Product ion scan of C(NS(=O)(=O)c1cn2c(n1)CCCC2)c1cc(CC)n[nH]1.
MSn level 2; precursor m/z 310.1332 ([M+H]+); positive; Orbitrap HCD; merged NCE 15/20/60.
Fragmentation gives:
82.0650	22
109.0759	65
121.0759	8
127.0865	8
137.0709	17
202.0645	100
203.0486	25
310.1331	71
